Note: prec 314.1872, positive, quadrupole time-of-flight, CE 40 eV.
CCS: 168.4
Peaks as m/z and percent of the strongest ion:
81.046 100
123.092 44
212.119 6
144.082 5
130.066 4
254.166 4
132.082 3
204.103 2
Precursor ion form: [M+H]+. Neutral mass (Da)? 313.1790. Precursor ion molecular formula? C18H24N3O2+. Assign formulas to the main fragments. 254.166 C16H20N3+, 212.119 C13H14N3+, 144.082 C10H10N+, 130.066 C9H8N+, 123.092 C7H11N2+, 81.046 C4H5N2+. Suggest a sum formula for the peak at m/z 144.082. C10H10N+. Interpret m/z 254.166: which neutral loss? C2H4O2. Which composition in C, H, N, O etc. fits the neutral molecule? C18H23N3O2. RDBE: 9. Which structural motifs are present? ester; methoxy; aniline nitrogen; benzene ring; pyrazole. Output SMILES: C(C)(C)n1ccc(CN2CCC(C(=O)OC)c3ccccc32)n1.
